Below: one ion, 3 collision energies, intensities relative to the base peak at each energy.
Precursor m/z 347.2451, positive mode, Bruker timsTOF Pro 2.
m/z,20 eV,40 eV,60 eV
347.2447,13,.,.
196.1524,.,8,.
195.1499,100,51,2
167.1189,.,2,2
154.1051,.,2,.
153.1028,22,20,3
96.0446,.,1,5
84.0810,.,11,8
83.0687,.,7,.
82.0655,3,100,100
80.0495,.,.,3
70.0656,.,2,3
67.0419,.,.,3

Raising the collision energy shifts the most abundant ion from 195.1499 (C11H19N2O+) to 82.0655 (C5H8N+).
1. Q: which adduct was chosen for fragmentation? [M+H]+
2. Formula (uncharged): C19H30N4O2
3. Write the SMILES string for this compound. CN(C)Cc1cc(OC2CCN(CC(=O)NCC3CCC3)C2)ccn1
4. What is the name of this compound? N-(cyclobutylmethyl)-2-[3-({2-[(dimethylamino)methyl]pyridin-4-yl}oxy)pyrrolidin-1-yl]acetamide
